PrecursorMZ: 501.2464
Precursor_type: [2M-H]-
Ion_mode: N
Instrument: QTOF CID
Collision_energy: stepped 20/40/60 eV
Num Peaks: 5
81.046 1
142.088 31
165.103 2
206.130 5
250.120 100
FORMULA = C12H17N3O3
PRECURSOR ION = C24H33N6O6-
FRAGMENTS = 250.120 C12H16N3O3-; 206.130 C11H16N3O-; 142.088 C7H12NO2-
SMILES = Cc1[nH]ncc1C(=O)N1CCC(C(=O)O)CC1C
